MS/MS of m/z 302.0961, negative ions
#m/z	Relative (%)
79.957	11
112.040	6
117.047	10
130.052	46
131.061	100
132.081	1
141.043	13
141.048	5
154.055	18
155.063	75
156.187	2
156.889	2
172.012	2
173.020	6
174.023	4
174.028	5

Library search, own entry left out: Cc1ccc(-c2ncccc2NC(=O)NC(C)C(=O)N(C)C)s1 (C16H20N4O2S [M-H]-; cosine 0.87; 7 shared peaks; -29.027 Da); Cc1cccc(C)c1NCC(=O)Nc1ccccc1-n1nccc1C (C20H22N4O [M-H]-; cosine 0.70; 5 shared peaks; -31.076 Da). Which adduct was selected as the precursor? [M-H]-. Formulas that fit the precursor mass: C15H17N3O2S (-2.5 ppm), C10H20F3N3S2 (-5.6 ppm), C11H23Cl2NO4 (+9.8 ppm); 45 CHNOPSFCl formulas within 10 ppm. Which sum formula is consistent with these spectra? C15H17N3O2S. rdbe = 9. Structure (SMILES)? Cc1ccc(-c2ncccc2NC(=O)NC2(CO)CC2)s1. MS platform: Bruker timsTOF Pro 2. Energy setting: 60 eV. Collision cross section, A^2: 184.7.
